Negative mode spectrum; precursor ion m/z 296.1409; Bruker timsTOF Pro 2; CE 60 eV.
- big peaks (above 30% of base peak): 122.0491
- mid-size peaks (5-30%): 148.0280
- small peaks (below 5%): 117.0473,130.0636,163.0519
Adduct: [M-H]-
Neutral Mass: 297.1477
Precursor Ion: C17H18N3O2-
Fragments: 148.0280 C7H4N2O2-; 122.0491 C6H6N2O-; 117.0473 C7H5N2-
Formula: C17H19N3O2
Rdbe: 10
Groups: urea, benzene ring, pyridine
Smiles: N(C(=O)N1CCc2ccccc2C1)c1cn(C)c(=O)cc1C
Name: N-(1,4-dimethyl-6-oxo-1,6-dihydropyridin-3-yl)-1,2,3,4-tetrahydroisoquinoline-2-carboxamide
